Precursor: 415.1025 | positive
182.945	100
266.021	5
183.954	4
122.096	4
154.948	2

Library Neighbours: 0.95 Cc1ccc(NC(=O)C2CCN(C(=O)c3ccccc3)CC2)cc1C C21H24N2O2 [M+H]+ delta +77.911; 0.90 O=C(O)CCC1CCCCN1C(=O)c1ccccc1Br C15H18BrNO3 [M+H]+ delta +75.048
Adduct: [M+H]+
Formula: C21H23BrN2O2
Fragments: 183.954 C7H5BrO+; 182.945 C7H4BrO+; 122.096 C8H12N+
Rdbe: 11
Smiles: CCc1ccc(NC(=O)C2CCN(C(=O)c3ccc(Br)cc3)CC2)cc1
Instrument: Bruker timsTOF Pro 2
Collision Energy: 40 eV
Ccs: 198.7
